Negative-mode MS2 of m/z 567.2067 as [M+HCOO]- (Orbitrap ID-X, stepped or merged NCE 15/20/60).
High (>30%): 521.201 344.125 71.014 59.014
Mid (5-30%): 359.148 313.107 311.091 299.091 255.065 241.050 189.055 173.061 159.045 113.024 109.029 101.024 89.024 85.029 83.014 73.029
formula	C26H34O11
name	Isolariciresinol 9'-O-glucoside
smiles	c12cc(OC)c(O)cc1C(c1ccc(O)c(OC)c1)C(COC1OC(CO)C(O)C(O)C1O)C(CO)C2
reported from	Sedum sarmentosum, Eucalyptus globulus, Myrsine seguinii, Myrsine africana
